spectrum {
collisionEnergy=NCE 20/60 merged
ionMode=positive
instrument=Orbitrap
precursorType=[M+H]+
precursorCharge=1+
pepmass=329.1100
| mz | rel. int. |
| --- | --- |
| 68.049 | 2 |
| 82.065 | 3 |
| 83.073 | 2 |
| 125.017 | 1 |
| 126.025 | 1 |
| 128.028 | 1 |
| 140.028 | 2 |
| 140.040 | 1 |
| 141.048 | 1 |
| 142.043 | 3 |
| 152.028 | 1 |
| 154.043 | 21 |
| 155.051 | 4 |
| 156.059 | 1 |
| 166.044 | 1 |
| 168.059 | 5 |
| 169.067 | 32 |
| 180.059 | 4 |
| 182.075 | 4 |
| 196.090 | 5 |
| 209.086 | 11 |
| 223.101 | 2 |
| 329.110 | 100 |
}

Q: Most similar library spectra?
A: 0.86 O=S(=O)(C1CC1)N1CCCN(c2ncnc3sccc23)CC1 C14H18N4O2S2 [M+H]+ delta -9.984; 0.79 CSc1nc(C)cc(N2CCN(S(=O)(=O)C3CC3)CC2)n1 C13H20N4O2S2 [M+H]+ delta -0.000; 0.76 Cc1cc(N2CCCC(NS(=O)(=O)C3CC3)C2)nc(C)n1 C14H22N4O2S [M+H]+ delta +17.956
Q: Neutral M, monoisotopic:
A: 328.1028
Q: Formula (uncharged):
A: C13H20N4O2S2
Q: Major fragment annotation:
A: 209.086 C9H13N4S+, 196.090 C9H14N3S+, 182.075 C8H12N3S+, 180.059 C8H10N3S+, 169.067 C7H11N3S+, 168.059 C7H10N3S+, 155.051 C6H9N3S+, 154.043 C6H8N3S+
Q: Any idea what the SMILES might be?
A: C1CN(c2ccnc(SC)n2)CCN(S(=O)(=O)C2CC2)C1
